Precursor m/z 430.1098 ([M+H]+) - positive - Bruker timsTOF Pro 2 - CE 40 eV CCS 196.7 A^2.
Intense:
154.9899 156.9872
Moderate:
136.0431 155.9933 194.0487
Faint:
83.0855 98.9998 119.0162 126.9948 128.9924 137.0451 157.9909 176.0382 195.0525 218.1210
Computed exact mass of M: 429.1013. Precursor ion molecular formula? C19H25ClNO6S+. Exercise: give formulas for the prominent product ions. 194.0487 C6H12NO4S+, 154.9899 C7H4ClO2+, 136.0431 C4H10NO2S+. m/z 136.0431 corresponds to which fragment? C4H10NO2S+. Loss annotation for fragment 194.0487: C13H13ClO2. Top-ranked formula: C19H24ClNO6S. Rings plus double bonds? 8. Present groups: ester, amide, sulfone, phenol, benzene ring, aryl chloride. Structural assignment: C1C(N(C(=O)COC(=O)c2cc(Cl)ccc2O)C2CCCCC2)CCS1(=O)=O.
